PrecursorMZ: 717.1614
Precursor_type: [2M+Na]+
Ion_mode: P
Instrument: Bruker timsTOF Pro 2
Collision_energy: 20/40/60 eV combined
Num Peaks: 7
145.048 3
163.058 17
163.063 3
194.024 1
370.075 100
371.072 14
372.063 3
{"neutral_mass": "347.0852", "formula": "C15H14FN5O2S", "smiles": "O=C(N)Cn1c(C)nnc1SCc1ncc(-c2cccc(F)c2)o1", "name": "2-[3-({[5-(3-fluorophenyl)-1,3-oxazol-2-yl]methyl}sulfanyl)-5-methyl-4H-1,2,4-triazol-4-yl]acetamide"}
